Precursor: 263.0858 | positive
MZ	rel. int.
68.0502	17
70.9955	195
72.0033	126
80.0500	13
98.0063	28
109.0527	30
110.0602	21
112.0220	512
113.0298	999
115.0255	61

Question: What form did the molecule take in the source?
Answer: [M+H]+
Question: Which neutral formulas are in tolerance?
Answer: C21H10 (+1.0 ppm), C13H14N2O2S (+3.5 ppm), C10H13ClF2N4 (-4.4 ppm), C11H16FO4P (+5.7 ppm), C9H14N2O7 (-6.0 ppm); 32 CHNOPSFCl formulas within 10 ppm
Question: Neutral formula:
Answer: C13H14N2O2S
Question: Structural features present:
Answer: amide; benzene ring; thiazole
Question: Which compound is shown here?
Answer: N-{4-[(2-methyl-1,3-thiazol-5-yl)methoxy]phenyl}acetamide
Question: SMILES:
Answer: CC(=O)Nc1ccc(OCc2cnc(C)s2)cc1
Question: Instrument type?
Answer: Bruker timsTOF Pro 2
Question: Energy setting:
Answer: 40 eV
Question: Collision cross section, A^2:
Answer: 150.6
